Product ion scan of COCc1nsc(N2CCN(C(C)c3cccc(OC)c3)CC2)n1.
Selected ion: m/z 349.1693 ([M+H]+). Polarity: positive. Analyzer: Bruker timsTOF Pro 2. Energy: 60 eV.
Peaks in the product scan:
strong at m/z 77.0383 103.0548 105.0709 135.0811 141.0692 141.0729 165.0698 166.0816.
medium at m/z 79.0557 82.0663 92.0633 119.0469 178.0742 178.0784 179.0882 194.0962.
weak at m/z 224.0836 277.1814.
CCS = 186.9
